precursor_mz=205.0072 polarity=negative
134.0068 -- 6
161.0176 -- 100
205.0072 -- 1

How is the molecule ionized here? [M-H]-
What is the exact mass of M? 206.0150
Which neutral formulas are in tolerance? C7H8FO4P (+0.3 ppm), C9H6N2O2S (-2.5 ppm), C9H3F5 (-4.9 ppm); 7 CHNOPSFCl formulas within 5 ppm
Suggest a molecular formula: C9H6N2O2S
Losses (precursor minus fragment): CO2 (carbon dioxide) to 161.0176
Report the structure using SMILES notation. O=C(O)c1ccc(-c2cscn2)nc1
Which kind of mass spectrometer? Orbitrap ID-X
Collision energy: NCE 30
